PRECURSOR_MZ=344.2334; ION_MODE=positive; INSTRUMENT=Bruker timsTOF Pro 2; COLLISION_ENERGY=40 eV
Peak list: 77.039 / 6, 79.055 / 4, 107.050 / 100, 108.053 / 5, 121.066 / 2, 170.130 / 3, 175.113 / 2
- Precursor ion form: [M+H]+
- Which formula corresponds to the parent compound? C20H29N3O2
- Which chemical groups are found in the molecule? tertiary amine; urea; benzene ring; piperidine
- Molecule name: 1-(1-{[2-(cyclopentyloxy)phenyl]methyl}piperidin-4-yl)imidazolidin-2-one
- Output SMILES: O=C1NCCN1C1CCN(Cc2ccccc2OC2CCCC2)CC1
